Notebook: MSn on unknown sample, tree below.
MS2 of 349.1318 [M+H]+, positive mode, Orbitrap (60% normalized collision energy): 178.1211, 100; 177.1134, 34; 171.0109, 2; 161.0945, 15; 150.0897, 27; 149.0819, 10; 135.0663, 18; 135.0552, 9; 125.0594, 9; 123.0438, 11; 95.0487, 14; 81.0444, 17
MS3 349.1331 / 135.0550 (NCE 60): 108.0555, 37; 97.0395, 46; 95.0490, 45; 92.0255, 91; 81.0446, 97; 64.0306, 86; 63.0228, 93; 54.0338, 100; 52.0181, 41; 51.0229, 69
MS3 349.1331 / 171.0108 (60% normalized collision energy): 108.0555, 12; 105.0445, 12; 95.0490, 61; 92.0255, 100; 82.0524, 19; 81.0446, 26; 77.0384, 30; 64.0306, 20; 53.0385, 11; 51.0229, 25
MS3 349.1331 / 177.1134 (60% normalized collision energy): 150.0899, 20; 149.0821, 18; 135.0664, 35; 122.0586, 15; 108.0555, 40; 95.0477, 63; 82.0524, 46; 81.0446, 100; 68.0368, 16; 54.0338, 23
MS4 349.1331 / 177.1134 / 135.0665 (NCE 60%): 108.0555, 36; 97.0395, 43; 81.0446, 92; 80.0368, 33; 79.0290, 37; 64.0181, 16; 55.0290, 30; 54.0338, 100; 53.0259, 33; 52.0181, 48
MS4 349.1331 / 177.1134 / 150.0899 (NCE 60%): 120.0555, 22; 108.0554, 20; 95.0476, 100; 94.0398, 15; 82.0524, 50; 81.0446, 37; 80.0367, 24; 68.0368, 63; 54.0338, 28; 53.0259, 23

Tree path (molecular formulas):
C16H21N4O3S+, minus C9H14N4 gives C7H7O3S+
C16H21N4O3S+, minus C7H8O3S gives C9H13N4+, minus C3H6 gives C6H7N4+
C16H21N4O3S+, minus C7H8O3S gives C9H13N4+, minus C2H3 gives C7H10N4+
Question: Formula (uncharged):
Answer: C16H20N4O3S
Question: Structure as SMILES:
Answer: COc1ccc(S(=O)(=O)NCc2ccnc(N3CCCC3)n2)cc1
